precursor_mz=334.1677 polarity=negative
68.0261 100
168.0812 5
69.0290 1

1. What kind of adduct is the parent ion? [M-H]-
2. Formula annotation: C19H21N5O
3. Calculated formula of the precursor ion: C19H20N5O-
4. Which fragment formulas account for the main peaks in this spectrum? 168.0812 C12H10N-, 68.0261 C2H2N3-
5. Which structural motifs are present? amide, benzene ring, pyridine
6. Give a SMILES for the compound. Cc1nc(-c2ccccc2)ccc1C(=O)NC(C)C(C)n1cncn1
7. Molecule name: 2-methyl-6-phenyl-N-[3-(1H-1,2,4-triazol-1-yl)butan-2-yl]pyridine-3-carboxamide
8. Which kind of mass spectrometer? Bruker timsTOF Pro 2
9. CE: 40 eV
10. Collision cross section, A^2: 187.9
